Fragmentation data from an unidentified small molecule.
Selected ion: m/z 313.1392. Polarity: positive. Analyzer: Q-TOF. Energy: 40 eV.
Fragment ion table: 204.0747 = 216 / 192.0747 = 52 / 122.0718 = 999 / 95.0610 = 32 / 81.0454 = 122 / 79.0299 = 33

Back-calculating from [M+H]+, 313.1392 - 1.0073 yields a neutral mass of 312.1319 Da.
Taking C13H15F3N6 from the 41 candidates at 10 ppm (+2.9 ppm error, RDBE 8).
Identify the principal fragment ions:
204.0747 C8H9F3N3+, loss of C5H7N3
192.0747 C7H9F3N3+, loss of C6H7N3
122.0718 C6H8N3+, loss of C7H8F3N3
81.0454 C4H5N2+, loss of C9H11F3N4
79.0299 C4H3N2+, loss of C9H13F3N4
Here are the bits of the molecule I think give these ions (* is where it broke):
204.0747 *Cc1nnc2n1CCCC2C(F)(F)F
192.0747 *c1nnc2n1CCCC2C(F)(F)F
122.0718 *CN(C)c1cnccn1
81.0454 *c1cnccn1
Annotation: CN(Cc1nnc2n1CCCC2C(F)(F)F)c1cnccn1, C13H15F3N6
